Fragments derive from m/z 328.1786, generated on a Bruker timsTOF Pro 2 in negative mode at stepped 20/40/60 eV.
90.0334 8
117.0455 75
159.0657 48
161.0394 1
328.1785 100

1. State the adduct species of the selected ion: [M-H]-
2. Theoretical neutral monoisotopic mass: 329.1852
3. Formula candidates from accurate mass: C11H29Cl2N7 (-0.8 ppm), C17H23N5O2 (+2.1 ppm), C9H27N7O4S (+4.1 ppm), C12H23F4N5O (+6.1 ppm), C10H28FN7S2 (+8.2 ppm); 26 CHNOPSFCl formulas within 10 ppm
4. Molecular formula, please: C17H23N5O2
5. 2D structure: CC(C(=O)NCC(=O)Nc1ccc(-n2cncn2)cc1)C(C)(C)C
